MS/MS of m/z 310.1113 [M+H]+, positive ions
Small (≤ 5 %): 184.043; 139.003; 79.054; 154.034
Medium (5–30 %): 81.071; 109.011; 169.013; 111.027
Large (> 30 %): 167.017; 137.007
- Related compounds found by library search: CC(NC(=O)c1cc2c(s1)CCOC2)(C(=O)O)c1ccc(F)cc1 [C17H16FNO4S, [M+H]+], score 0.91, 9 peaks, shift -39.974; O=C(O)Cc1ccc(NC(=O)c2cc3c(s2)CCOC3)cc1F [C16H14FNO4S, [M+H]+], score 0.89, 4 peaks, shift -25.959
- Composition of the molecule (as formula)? C15H19NO4S
- 2D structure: O=C(NC1CCC(C(=O)O)CC1)c1cc2c(s1)CCOC2
- Molecule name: 4-{4H,6H,7H-thieno[3,2-c]pyran-2-amido}cyclohexane-1-carboxylic acid
- MS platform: Bruker timsTOF Pro 2
- Which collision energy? 40 eV
- Collision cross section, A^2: 172.8
